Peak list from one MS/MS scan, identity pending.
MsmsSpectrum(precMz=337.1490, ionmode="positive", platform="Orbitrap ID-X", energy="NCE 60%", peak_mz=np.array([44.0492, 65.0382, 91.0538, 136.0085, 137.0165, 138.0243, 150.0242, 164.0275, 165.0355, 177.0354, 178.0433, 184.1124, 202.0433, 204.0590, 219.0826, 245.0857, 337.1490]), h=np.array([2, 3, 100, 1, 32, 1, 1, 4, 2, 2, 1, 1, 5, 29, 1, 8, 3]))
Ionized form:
[M+H]+
What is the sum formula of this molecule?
C19H20N4S
Elucidated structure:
c1ccc(CN2CC3CN(c4nc5cnccc5s4)CC3C2)cc1
